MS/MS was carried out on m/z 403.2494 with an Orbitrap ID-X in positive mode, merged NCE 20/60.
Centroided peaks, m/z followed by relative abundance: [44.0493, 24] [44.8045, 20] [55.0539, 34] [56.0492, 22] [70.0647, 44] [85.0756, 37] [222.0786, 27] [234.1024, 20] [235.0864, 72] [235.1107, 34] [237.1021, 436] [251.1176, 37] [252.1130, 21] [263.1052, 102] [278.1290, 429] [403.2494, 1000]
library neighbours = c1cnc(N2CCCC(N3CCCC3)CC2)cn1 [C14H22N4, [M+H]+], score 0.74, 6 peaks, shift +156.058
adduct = [M+H]+
neutral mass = 402.2420
formula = C25H30N4O
rdbe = 13
smiles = COc1ccc(-c2nc(N3CCN(C4CCCCC4)CC3)c3ccccc3n2)cc1
name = 4-(4-cyclohexylpiperazin-1-yl)-2-(4-methoxyphenyl)quinazoline
